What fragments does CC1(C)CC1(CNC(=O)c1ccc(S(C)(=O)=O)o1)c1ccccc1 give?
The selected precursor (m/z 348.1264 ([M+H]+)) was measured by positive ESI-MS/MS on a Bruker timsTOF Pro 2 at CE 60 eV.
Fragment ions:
>30% at m/z 91.055 [C7H7+], 111.008, 115.055 [C9H7+], 117.071 [C9H9+].
5-30% at m/z 77.039 [C6H5+], 82.005, 103.055 [C8H7+], 105.071 [C8H9+], 128.063 [C10H8+], 129.071 [C10H9+], 131.086 [C10H11+], 141.071 [C11H9+], 142.077 [C11H10+], 172.991 [C6H5O4S+].
<5% at m/z 144.094 [C11H12+].
